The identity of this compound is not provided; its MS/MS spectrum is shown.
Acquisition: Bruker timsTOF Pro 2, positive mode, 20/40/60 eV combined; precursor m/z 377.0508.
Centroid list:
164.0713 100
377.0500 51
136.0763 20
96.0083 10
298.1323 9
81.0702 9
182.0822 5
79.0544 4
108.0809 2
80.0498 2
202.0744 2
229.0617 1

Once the [M+H]+ adduct is accounted for, M = 377.0508 - 1.0073 = 376.0435 Da.
Elemental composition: C17H17BrN2O3, +3.4 ppm, RDBE 10.
Given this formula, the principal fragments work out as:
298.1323 C17H18N2O3+, loss of a bromine radical (Br)
164.0713 C9H10NO2+, loss of C8H8BrNO
136.0763 C8H10NO+, loss of C9H8BrNO2
96.0083 C4H2NO2+, loss of C13H16BrNO
79.0544 C6H7+, loss of C11H11BrN2O3
Structural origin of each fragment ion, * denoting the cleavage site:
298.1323 *c1ccc2c(c1)N(C(=O)c1coc(C3CCCC3)n1)CCO2
164.0713 *C(=O)c1coc(C2CCCC2)n1
136.0763 *c1coc(C2CCCC2)n1
96.0083 *C(=O)c1coc(*)n1
We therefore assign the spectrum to O=C(c1coc(C2CCCC2)n1)N1CCOc2ccc(Br)cc21, a compound of formula C17H17BrN2O3.
